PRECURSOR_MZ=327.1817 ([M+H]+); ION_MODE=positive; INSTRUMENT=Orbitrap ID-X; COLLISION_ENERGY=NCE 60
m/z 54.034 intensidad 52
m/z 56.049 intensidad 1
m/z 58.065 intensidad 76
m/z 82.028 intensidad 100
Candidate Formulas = C18H22N4O2 (+0.5 ppm), C10H26N6O4S (+2.5 ppm), C16H27N2O3P (-4.6 ppm); 16 CHNOPSFCl formulas within 5 ppm
Formula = C18H22N4O2
Groups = tertiary amine; benzene ring
Name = [(3-ethyl-1,2-oxazol-4-yl)methyl](methyl){1-[5-(3-methylphenyl)-1,3,4-oxadiazol-2-yl]ethyl}amine
Smiles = N(C)(Cc1conc1CC)C(C)c1nnc(-c2cccc(C)c2)o1
